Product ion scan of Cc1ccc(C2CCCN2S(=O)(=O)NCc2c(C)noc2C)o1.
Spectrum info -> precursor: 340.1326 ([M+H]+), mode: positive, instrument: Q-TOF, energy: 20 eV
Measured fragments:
70.065 ; intensité 5 (C4H8N+) / 98.061 ; intensité 2 (C5H8NO+) / 110.061 ; intensité 30 (C6H8NO+) / 135.081 ; intensité 3 (C9H11O+) / 149.039 ; intensité 100 / 150.093 ; intensité 4 / 151.034 ; intensité 6 / 152.108 ; intensité 6 (C9H14NO+) / 179.119 ; intensité 16 / 189.033 ; intensité 10 (C6H9N2O3S+) / 258.091 ; intensité 77 (C10H16N3O3S+) / 260.087 ; intensité 4
